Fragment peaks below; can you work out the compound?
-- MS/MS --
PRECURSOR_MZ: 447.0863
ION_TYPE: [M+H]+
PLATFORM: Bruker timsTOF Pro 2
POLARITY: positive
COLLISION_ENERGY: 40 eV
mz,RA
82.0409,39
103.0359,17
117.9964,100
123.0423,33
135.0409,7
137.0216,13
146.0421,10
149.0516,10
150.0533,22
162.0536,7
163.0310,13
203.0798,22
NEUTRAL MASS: 446.0784
FORMULA: C16H14F4N6O3S
RDBE: 11
GROUPS: sulfonamide; benzene ring; pyrrolidine; trifluoromethyl; aryl fluoride
SMILES: Cn1nncc1S(=O)(=O)N1CCC(c2nc(-c3ccc(F)cc3)no2)(C(F)(F)F)C1
